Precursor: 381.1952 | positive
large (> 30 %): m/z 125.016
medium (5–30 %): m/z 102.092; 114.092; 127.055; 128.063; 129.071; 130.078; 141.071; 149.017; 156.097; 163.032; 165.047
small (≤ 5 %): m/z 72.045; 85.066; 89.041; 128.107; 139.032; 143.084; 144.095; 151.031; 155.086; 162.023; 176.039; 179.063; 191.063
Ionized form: [M+H]+. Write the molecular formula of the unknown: C20H29ClN2O3. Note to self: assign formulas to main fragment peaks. 163.032 C10H8Cl+, 128.063 C10H8+, 127.055 C10H7+, 125.016 C7H6Cl+, 102.092 C5H12NO+. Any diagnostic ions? 125.016 = chlorobenzyl. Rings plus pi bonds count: 7. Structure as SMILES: CC(C)(C)C(=O)NCCC(=O)NCC1(c2ccc(Cl)cc2)CCOCC1. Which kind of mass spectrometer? Bruker timsTOF Pro 2. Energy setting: 60 eV.
